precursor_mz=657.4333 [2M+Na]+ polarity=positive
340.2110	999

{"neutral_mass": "317.2216", "formula": "C17H27N5O", "fragments": "340.2110 C17H27N5NaO+", "instrument": "Bruker timsTOF Pro 2", "collision_energy": "40 eV", "ccs": "263.6"}
